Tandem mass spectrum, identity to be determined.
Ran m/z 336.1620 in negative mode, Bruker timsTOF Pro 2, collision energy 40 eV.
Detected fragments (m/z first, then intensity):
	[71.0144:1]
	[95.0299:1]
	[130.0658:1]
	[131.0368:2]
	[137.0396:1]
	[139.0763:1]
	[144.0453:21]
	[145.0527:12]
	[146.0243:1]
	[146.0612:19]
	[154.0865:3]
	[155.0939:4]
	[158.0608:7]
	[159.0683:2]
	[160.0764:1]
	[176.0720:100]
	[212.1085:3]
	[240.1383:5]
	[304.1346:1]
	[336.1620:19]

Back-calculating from [M-H]-, 336.1620 + 1.0073 yields a neutral mass of 337.1693 Da.
Taking C18H24FNO4 from the 34 candidates at 10 ppm (+1.0 ppm error, RDBE 7).
Can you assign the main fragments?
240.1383 C16H18NO-, loss of C2H5FO3
176.0720 C10H10NO2-, loss of C8H13FO2
158.0608 C10H8NO-, loss of C8H15FO3
146.0612 C9H8NO-, loss of C9H15FO3
144.0453 C9H6NO-, loss of C9H17FO3
Everything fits 3-{1-[2-(2-fluorophenyl)-2-methoxypropanoyl]piperidin-4-yl}propanoic acid, C18H24FNO4, SMILES COC(C)(C(=O)N1CCC(CCC(=O)O)CC1)c1ccccc1F.
